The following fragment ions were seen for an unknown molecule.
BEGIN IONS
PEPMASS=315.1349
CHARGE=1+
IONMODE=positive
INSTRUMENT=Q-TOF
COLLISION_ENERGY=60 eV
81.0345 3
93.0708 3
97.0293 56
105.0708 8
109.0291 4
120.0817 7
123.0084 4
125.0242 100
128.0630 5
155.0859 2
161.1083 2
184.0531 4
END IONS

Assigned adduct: [M+H]+. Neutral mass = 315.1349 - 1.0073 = 314.1276 Da.
Got 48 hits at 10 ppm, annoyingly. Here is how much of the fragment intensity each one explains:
C17H18N2O4 +3.1 ppm, 100%
C11H19N6O3P +6.4 ppm, 99%
C14H22N2O4S -7.7 ppm, 98%
C10H15FN8O3 +8.0 ppm, 100%
Result: C17H18N2O4 (+3.1 ppm, RDBE 10). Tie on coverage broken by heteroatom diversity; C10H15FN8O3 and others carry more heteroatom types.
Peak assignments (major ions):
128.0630 C10H8+, loss of C7H11N2O4
125.0242 C6H5O3+, loss of C11H14N2O
123.0084 C6H3O3+, loss of C11H16N2O
120.0817 C8H10N+, loss of C9H9NO4
109.0291 C6H5O2+, loss of C11H14N2O2
105.0708 C8H9+, loss of C9H10N2O4
97.0293 C5H5O2+, loss of C12H14N2O2
Structural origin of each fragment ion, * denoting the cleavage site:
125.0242 *Cc1occc1C(=O)O
123.0084 *Cc1occc1C(=O)O
109.0291 *Cc1occc1C(*)=O
105.0708 *C(*)c1cccc(C)c1
Structure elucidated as Cc1cccc(C2C(=O)NCCN2Cc2occc2C(=O)O)c1; its formula is C17H18N2O4.
Can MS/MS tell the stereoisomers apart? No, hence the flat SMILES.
